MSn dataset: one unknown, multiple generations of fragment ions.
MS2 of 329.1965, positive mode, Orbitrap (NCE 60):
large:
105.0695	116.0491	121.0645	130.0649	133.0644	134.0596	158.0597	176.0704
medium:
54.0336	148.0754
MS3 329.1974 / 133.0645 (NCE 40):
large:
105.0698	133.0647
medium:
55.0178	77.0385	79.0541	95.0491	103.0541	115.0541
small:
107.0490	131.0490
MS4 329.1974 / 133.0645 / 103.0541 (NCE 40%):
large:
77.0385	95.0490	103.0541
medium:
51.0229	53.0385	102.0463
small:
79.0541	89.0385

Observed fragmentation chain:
C18H25N4O2+, minus C9H16N4O gives C9H9O+, minus CH2O gives C8H7+
Which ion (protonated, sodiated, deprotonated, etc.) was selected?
[M+H]+
What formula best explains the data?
C18H24N4O2
Report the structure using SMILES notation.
CCCOc1ccc2c(c1)CCN(C(=O)Cc1cn(CC)nn1)C2
